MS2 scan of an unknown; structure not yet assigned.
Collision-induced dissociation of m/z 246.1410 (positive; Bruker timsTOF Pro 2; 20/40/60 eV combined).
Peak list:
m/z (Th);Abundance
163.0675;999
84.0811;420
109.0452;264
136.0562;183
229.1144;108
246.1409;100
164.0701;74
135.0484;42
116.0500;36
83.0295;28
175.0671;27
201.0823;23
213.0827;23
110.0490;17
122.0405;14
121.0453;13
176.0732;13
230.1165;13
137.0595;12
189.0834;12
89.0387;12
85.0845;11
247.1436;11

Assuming [M+H]+, what neutral mass results? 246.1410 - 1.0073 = 245.1337 Da.
10 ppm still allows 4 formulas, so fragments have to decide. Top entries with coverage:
C11H17F2N3O -1.0 ppm, 30%
C14H16FN3 +3.7 ppm, 93%
C13H21ClFN -3.8 ppm, 19%
C8H18F3N3O2 -5.7 ppm, 1%
C14H16FN3 is favoured by the fragmentation data (+3.7 ppm; RDBE 8).
Which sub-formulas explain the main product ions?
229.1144 C14H14FN2+, loss of ammonia (H3N)
163.0675 C9H8FN2+, loss of C5H9N
116.0500 C8H6N+, loss of C6H11FN2
109.0452 C7H6F+, loss of C7H11N3; fluorobenzyl
84.0811 C5H10N+, loss of C9H7FN2; tetrahydropyridinium (piperidine type)
Cleaved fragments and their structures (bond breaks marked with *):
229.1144 *CCCCC(*)c1nc(-c2cccc(F)c2)c[nH]1
163.0675 *c1nc(-c2cccc(F)c2)c[nH]1
84.0811 *C1CCCCN1
Formula C14H16FN3 - structure C1CCCNC1c1nc(-c2cccc(F)c2)c[nH]1.
Note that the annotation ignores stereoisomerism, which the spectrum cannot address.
